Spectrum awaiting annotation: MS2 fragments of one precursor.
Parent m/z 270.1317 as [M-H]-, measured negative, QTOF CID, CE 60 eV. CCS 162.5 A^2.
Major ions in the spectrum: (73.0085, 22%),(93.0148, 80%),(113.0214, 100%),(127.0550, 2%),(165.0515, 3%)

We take [M-H]-, so the intact neutral weighs 270.1317 + 1.0073 = 271.1390 Da.
Candidates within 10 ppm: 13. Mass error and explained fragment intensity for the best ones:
C9H17N7O3 -1.1 ppm, 60%
C14H19F2NO2 +2.2 ppm, 99%
C8H21N3O7 +3.8 ppm, 50%
C17H18FNO +6.4 ppm, 50%
Annotation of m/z 93.0148 as C6H2F- requires C14H19F2NO2; C9H17N7O3 cannot supply it.
We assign C14H19F2NO2, which fits the MS/MS peaks best (+2.2 ppm; RDBE = 5).
Observed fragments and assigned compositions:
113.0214 C6H3F2-, loss of C8H15NO2
93.0148 C6H2F-, loss of C8H16FNO2
73.0085 C6H-, loss of C8H17F2NO2
Observed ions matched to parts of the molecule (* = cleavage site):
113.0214 *c1ccc(F)c(F)c1
The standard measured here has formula C14H19F2NO2 and structure CC(CCc1ccc(F)c(F)c1)NC(=O)C(C)(C)O.
